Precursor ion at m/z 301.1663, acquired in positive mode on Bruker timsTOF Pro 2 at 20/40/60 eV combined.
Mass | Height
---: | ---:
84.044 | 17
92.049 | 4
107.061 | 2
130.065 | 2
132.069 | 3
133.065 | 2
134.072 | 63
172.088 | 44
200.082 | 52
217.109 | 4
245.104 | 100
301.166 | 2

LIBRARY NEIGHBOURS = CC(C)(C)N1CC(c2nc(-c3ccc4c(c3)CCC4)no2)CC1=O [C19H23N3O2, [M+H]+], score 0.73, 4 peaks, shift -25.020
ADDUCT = [M+H]+
FORMULA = C16H20N4O2
SMILES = CC(C)(C)n1c(NC(=O)C2CCC(=O)N2)nc2ccccc21
